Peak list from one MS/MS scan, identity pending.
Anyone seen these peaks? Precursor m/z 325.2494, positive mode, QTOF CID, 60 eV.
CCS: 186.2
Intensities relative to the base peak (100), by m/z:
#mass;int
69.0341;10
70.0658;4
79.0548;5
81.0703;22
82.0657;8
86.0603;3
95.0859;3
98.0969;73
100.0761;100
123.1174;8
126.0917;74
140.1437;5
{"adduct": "[M+H]+", "formula": "C18H32N2O3", "smiles": "CC(CC(=O)NCC1(O)CCCC(C)(C)C1)N1CCCCC1=O"}
